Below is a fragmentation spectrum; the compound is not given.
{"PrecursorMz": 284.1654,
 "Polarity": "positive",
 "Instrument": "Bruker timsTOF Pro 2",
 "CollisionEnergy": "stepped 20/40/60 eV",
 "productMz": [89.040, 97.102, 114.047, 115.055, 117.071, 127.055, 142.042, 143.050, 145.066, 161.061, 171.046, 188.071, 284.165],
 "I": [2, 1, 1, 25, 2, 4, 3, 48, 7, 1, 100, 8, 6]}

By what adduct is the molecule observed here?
[M+H]+
Formula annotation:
C18H21NO2
Functional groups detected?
amide; phenol; benzene ring
Structure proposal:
CC(C)(CNC(=O)c1cccc2cc(O)ccc12)C1CC1
